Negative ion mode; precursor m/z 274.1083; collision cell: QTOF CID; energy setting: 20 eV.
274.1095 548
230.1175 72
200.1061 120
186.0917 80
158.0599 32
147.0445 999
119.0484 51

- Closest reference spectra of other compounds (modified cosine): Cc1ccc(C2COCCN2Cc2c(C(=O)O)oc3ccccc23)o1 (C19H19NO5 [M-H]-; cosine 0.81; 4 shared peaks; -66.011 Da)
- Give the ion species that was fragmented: [M-H]-
- Neutral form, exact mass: 275.1158
- Deduce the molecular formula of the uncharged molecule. C15H17NO4
- Fragmentation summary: 230.1175 C14H16NO2-; 200.1061 C13H14NO-; 186.0917 C12H12NO-; 158.0599 C10H8NO-; 119.0484 C8H7O-
- Substructures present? carboxylic acid; tertiary amine; benzene ring; morpholine; furan
- Top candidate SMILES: O=C(O)CC1CN(Cc2coc3ccccc23)CCO1
- What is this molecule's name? 2-{4-[(1-benzofuran-3-yl)methyl]morpholin-2-yl}acetic acid
